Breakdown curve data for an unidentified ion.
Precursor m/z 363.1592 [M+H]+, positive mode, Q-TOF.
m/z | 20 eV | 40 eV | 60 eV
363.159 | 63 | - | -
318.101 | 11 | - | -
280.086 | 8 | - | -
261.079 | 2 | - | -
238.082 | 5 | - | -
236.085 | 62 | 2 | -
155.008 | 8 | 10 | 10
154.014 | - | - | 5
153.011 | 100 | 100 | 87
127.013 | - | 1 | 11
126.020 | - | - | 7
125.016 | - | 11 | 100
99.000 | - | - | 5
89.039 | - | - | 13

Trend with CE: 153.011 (C8H6ClO+) dominant early, 125.016 (C7H6Cl+) dominant late.
Chemical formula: C18H23ClN4O2. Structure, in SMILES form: Cc1ccc(C(=O)N2CCCCC2c2nnc(CN(C)C)o2)cc1Cl.
